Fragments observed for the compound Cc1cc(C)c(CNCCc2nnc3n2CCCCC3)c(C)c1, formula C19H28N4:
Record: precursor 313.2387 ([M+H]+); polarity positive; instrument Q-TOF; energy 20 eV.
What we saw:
133.102 100 C10H13+
152.119 6 C8H14N3+
181.146 53 C9H17N4+
313.239 100 C19H29N4+
Ion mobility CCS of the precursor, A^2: 180.3
